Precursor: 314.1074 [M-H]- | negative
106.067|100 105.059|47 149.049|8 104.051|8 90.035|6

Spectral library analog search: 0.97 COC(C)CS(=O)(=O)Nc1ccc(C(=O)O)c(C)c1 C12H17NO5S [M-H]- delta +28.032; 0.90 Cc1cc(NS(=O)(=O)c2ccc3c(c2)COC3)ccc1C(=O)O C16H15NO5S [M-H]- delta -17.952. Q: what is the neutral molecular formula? C14H21NO5S. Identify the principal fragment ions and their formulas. 149.049 C8H7NO2-, 106.067 C7H8N-, 105.059 C7H7N-, 104.051 C7H6N-, 90.035 C6H4N-. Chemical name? 4-(2-methoxy-3-methylbutanesulfonamido)-2-methylbenzoic acid. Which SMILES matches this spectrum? COC(CS(=O)(=O)Nc1ccc(C(=O)O)c(C)c1)C(C)C. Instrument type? Bruker timsTOF Pro 2. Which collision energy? 60 eV. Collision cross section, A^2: 173.3.
